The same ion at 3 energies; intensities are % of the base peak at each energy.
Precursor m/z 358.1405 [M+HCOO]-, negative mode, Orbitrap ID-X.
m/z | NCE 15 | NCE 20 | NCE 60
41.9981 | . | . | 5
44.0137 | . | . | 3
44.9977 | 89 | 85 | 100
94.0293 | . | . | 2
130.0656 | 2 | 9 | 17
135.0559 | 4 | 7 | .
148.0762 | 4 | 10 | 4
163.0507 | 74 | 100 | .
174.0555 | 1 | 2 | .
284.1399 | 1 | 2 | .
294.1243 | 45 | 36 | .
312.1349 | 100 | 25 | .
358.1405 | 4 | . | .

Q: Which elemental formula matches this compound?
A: C17H19N3O3
Q: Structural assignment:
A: COc1cc(CNC(=O)NC2c3ccccc3CC2O)ccn1
